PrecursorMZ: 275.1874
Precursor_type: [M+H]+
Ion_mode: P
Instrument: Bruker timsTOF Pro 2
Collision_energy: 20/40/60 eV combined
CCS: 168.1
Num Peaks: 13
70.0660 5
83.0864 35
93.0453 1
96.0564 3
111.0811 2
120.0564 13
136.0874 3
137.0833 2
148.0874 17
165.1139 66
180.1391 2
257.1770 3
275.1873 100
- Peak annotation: 165.1139 C8H13N4+, 148.0874 C8H10N3+, 83.0864 C6H11+
- Loss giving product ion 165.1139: C7H10O
- Write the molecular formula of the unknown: C15H22N4O
- Proposed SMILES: O=C(C1CCCCC1)N1CCC(Nc2cnccn2)C1
